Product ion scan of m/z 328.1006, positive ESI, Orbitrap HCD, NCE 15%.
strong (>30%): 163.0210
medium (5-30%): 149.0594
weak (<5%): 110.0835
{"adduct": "[M+H]+", "formula": "C18H17NO3S", "smiles": "CCOc1ccc(C(=O)NCc2ccc(-c3ccsc3)o2)cc1"}
